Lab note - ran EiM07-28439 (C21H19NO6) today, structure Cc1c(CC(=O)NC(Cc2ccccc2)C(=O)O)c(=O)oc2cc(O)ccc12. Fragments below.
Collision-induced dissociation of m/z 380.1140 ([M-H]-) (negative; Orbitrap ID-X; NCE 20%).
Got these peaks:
strong (>30%): 135.0440 164.0703 215.0333 380.1113
medium (5-30%): 189.0542 190.0494 200.0701 336.1218
weak (<5%): 109.0285 117.0336 226.0856 292.1322
